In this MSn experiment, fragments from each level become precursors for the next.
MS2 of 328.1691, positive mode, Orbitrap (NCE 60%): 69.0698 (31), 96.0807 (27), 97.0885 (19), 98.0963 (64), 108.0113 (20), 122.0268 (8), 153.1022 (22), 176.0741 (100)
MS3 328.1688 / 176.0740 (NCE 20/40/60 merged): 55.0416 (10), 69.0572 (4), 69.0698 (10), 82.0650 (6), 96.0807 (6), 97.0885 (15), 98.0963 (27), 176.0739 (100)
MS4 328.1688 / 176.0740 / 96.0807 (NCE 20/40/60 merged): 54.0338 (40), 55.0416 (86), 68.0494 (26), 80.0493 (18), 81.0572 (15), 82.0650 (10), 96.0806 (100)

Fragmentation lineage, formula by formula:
C15H26N3O3S+, minus C8H12N2O gives C7H14NO2S+, minus CH4O2S gives C6H10N+
Adduct: [M+H]+
Formula: C15H25N3O3S
Smiles: CC(C)(C)c1ccc(=O)n(CC2CCN(S(C)(=O)=O)CC2)n1
